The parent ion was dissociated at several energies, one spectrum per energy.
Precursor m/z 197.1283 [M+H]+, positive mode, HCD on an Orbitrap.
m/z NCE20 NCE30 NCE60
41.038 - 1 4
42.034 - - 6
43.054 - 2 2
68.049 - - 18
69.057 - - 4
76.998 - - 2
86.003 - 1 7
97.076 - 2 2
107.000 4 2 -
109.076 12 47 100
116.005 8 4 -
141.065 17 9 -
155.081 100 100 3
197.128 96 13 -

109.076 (C6H9N2+) becomes the base peak at high energy, while 155.081 (C7H11N2O2+) holds that role at low energy.
FRAGMENTS	155.081 C7H11N2O2+, 141.065 C6H9N2O2+, 109.076 C6H9N2+
FORMULA	C10H16N2O2
SMILES	n1c(C)c(CC(=O)O)c(C)n1C(C)C
